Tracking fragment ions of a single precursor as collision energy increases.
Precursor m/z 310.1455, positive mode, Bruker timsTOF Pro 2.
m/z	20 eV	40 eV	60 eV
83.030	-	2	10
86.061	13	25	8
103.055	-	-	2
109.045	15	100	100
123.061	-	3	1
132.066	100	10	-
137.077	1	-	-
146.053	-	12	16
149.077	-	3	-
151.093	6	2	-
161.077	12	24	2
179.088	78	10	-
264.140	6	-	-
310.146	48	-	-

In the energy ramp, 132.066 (C5H10NO3+) starts as the base peak and 109.045 (C7H6F+) ends as it.
1. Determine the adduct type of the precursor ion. [M+H]+
2. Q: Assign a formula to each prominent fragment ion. 179.088 C11H12FO+; 161.077 C11H10F+; 146.053 C10H7F+; 132.066 C5H10NO3+; 109.045 C7H6F+; 86.061 C4H8NO+
3. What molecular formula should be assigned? C16H20FNO4
4. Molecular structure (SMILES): CC(CC(=O)N1CCOC(C(=O)O)C1)Cc1cccc(F)c1
